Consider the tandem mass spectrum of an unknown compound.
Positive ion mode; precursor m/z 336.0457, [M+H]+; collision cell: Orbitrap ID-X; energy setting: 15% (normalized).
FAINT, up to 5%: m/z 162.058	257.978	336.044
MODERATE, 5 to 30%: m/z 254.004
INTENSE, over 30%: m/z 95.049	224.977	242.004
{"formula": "C16H14ClNO3S", "name": "5-chloro-3-methoxy-N-[(5-methylfuran-2-yl)methyl]-1-benzothiophene-2-carboxamide", "smiles": "c1(CNC(=O)c2sc3ccc(Cl)cc3c2OC)ccc(C)o1"}
